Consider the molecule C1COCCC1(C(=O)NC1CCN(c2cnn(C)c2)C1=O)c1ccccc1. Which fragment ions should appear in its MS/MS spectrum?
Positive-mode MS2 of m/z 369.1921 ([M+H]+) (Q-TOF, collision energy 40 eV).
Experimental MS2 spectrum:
strong (>30%): 91.055 [C7H7+] 105.070 [C8H9+] 117.070 [C9H9+] 131.086 [C10H11+] 143.086 [C11H11+] 161.096 [C11H13O+] 164.082 [C8H10N3O+]
medium (5-30%): 103.055 [C8H7+] 110.072 [C5H8N3+] 128.062 [C10H8+] 133.065 [C9H9O+] 181.109 [C8H13N4O+]
